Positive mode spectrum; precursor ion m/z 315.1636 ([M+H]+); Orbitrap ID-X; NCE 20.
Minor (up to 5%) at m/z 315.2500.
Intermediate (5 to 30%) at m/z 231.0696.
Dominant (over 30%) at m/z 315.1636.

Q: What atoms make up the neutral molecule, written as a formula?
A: C17H22N4S
Q: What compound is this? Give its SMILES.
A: CCCCCCSc1nnc2c(n1)[nH]c1ccc(CC)cc12
Q: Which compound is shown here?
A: 8-ethyl-3-(hexylsulfanyl)-5H-[1,2,4]triazino[5,6-b]indole
